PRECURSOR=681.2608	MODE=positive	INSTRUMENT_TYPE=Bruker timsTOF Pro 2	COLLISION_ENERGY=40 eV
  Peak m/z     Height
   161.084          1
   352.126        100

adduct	[2M+Na]+
formula	C15H18F3N3O2
